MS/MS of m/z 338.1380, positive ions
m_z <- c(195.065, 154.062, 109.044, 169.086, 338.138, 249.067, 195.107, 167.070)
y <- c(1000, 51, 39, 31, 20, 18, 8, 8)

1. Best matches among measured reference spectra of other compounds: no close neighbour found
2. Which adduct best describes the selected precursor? [M+H]+
3. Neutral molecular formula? C20H19NO4
4. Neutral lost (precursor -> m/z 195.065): C10H9N
5. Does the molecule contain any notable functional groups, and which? amide; methoxy; benzene ring
6. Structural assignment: COc1cc(C(=O)Nc2ccc3ccccc3c2)cc(OC)c1OC
7. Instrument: Orbitrap ID-X
8. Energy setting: NCE 30%
